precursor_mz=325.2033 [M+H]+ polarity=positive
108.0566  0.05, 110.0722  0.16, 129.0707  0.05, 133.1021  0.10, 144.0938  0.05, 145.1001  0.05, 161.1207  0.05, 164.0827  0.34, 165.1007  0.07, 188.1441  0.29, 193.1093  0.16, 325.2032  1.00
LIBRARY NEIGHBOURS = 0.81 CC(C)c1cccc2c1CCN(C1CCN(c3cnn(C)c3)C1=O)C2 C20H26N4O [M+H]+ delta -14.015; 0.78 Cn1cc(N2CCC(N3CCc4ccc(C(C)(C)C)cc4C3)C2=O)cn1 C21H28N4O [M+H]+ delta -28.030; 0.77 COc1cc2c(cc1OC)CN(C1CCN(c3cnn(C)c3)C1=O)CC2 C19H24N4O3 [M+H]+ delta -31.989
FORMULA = C19H24N4O
FRAGMENTS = 193.1093 C9H13N4O+, 188.1441 C13H18N+, 164.0827 C8H10N3O+, 133.1021 C10H13+, 110.0722 C5H8N3+
GROUPS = lactam, tertiary amine, benzene ring, pyrazole
SMILES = Cc1cc(C)c2c(c1)CCN(C1CCN(c3cnn(C)c3)C1=O)C2
INSTRUMENT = Bruker timsTOF Pro 2
COLLISION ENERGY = stepped 20/40/60 eV
CCS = 184.3
